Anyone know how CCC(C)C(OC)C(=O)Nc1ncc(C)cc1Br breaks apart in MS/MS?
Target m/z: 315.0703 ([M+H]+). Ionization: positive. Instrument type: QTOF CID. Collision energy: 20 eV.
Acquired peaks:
97.0657 | 2; 101.0969 | 16; 186.9878 | 18; 212.9665 | 35; 226.9821 | 4; 255.0499 | 24; 265.0344 | 3; 283.0451 | 46; 315.0713 | 100
CCS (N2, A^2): 162.6
